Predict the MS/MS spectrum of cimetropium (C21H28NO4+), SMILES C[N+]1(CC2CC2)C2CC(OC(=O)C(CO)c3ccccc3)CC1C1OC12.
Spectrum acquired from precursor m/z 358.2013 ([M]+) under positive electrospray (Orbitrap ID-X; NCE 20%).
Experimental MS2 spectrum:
55.054 5 C4H7+
98.060 3 C5H8NO+
110.096 2 C7H12N+
121.065 25 C8H9O+
122.096 16 C8H12N+
138.091 77 C8H12NO+
140.107 15 C8H14NO+
152.107 6 C9H14NO+
156.102 23 C8H14NO2+
192.138 28 C12H18NO+
210.149 100 C12H20NO2+
288.160 35 C17H22NO3+
304.155 40 C17H22NO4+
358.201 84 C21H28NO4+
